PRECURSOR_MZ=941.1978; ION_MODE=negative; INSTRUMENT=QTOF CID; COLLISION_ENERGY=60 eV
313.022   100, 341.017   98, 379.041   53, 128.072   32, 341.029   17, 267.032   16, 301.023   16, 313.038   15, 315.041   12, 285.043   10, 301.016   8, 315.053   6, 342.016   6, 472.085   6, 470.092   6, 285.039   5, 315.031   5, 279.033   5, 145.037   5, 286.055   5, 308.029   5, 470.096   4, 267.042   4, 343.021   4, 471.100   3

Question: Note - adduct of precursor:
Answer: [2M-H]-
Question: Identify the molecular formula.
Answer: C23H22ClN3O4S
Question: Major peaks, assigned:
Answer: 128.072 C6H10NO2-
Question: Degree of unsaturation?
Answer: 14
Question: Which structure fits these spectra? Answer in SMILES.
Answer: O=C(O)C1CCN(C(=O)CSc2nc3cc(Cl)ccc3c(=O)n2Cc2ccccc2)CC1
Question: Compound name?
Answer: 1-{2-[(3-benzyl-7-chloro-4-oxo-3,4-dihydroquinazolin-2-yl)sulfanyl]acetyl}piperidine-4-carboxylic acid
